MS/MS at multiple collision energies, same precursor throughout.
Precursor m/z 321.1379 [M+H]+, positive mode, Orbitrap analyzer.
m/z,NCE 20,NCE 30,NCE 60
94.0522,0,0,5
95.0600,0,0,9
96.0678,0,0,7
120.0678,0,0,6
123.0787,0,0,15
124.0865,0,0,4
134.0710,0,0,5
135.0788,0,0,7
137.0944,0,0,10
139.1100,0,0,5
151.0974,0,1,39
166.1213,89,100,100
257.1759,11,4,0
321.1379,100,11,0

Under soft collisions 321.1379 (C15H21N4O2S+) leads; under hard collisions 166.1213 (C8H14N4+) leads.
Question: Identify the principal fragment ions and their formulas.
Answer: 166.1213 C8H14N4+; 151.0974 C7H11N4+; 137.0944 C7H11N3+; 123.0787 C6H9N3+
Question: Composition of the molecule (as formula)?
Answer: C15H20N4O2S
Question: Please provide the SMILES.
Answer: Cc1nc(N(C)C)nc(C)c1NS(=O)(=O)Cc1ccccc1
